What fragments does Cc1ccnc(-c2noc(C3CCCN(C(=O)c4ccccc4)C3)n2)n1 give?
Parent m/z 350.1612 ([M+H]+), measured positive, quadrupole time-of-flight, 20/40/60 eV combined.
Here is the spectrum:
77.0389  48 = C6H5+
105.0344  100 = C7H5O+
229.1089  12 = C12H13N4O+
350.1617  64 = C19H20N5O2+
